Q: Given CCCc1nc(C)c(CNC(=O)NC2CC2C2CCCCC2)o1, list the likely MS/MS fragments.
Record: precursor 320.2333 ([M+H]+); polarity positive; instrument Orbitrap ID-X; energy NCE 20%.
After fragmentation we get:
320.2335 [100](C18H30N3O2+) 155.1179 [24](C8H15N2O+) 85.0760 [22](C4H9N2+) 111.0553 [11](C5H7N2O+) 181.0974 [9](C9H13N2O2+) 194.0732 [6] 126.0913 [6](C7H12NO+) 250.1915 [5](C14H24N3O+) 86.0600 [4](C4H8NO+) 138.0914 [3](C8H12NO+) 233.1651 [3]
